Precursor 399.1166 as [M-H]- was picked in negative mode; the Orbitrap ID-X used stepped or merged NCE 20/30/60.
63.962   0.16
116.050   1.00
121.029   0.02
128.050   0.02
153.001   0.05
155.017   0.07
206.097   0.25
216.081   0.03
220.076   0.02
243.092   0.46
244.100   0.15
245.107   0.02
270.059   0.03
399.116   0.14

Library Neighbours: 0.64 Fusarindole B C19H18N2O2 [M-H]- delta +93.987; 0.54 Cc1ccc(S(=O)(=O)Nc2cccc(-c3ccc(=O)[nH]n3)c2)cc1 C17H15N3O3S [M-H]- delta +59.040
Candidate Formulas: C12H21FN4O10 (-0.7 ppm), C12H20F3N6O4P (+0.8 ppm), C24H20N2O2S (-1.7 ppm), C13H25N2O10P (-2.0 ppm), C15H19F2N6O3P (+3.6 ppm); 88 CHNOPSFCl formulas within 5 ppm
Formula: C24H20N2O2S
Smiles: O=S(=O)(Cc1ccccc1)N1C=Cc2ccccc2C1c1c[nH]c2ccccc12
Name: IBR2
